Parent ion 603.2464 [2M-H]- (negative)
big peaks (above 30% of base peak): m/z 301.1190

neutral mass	302.1267
formula	C16H18N2O4
fragments	301.1190 C16H17N2O4-
instrument	Bruker timsTOF Pro 2
collision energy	20 eV
ccs	231.9
